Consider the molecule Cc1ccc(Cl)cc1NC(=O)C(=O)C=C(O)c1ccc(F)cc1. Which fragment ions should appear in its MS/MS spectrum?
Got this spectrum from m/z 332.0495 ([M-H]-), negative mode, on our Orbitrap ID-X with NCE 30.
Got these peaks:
137.0403 = 100
140.0268 = 17
163.0196 = 6
262.0434 = 7
